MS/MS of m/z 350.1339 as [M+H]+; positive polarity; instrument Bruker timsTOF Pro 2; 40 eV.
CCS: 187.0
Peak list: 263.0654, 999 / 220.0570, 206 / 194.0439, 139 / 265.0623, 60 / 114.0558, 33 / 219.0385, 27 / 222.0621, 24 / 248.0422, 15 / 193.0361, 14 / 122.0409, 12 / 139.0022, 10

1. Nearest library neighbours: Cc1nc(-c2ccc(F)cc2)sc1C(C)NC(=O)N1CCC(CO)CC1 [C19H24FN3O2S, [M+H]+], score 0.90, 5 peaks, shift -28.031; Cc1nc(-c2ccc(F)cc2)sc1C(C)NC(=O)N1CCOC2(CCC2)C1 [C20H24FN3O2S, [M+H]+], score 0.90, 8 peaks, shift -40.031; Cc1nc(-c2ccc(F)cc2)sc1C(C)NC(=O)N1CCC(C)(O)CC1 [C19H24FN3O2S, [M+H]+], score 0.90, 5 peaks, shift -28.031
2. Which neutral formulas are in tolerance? C13H23ClF3NO4 (-0.4 ppm), C10H20N7O5P (+0.8 ppm), C11H19F4N3O5 (+1.5 ppm), C17H20FN3O2S (+1.7 ppm), C14H22Cl2FN5 (+8.6 ppm); 78 CHNOPSFCl formulas within 10 ppm
3. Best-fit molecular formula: C17H20FN3O2S
4. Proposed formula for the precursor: C17H21FN3O2S+
5. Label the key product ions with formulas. 263.0654 C13H12FN2OS+; 194.0439 C10H9FNS+; 114.0558 C5H8NO2+
6. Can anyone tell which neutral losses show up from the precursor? C4H9NO (morpholine) to 263.0654
7. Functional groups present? urea, benzene ring, morpholine, thiazole, aryl fluoride
8. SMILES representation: Cc1nc(-c2ccc(F)cc2)sc1C(C)NC(=O)N1CCOCC1
